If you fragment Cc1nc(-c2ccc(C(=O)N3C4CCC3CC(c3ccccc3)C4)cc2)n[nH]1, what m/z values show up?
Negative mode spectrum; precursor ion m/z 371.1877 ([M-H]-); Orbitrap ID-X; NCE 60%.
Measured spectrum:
371.1873	72	C23H23N4O-
343.1561	14	C21H19N4O-
315.1245	19	C19H15N4O-
302.1567	3
213.0771	3	C11H9N4O-
201.0771	3	C10H9N4O-
171.0794	8
160.0510	24
158.0717	7	C9H8N3-
157.0639	100	C9H7N3-
41.9982	3	CNO-
